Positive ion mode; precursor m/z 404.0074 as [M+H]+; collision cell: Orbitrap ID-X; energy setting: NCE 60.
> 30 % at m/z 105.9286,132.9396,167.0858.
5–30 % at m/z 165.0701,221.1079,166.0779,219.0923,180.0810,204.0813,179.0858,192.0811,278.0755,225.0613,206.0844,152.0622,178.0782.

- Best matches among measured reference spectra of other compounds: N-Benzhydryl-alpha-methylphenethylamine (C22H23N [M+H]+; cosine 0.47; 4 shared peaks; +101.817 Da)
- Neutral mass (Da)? 402.9990
- Which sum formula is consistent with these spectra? C17H14BrN3O2S
- Report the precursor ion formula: C17H15BrN3O2S+
- Moieties: carboxylic acid; thioether; benzene ring; aryl bromide
- Tentative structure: O=C(O)CSc1nnc(Br)n1-c1ccc(C2CC2)c2ccccc12
- What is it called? Lesinurad
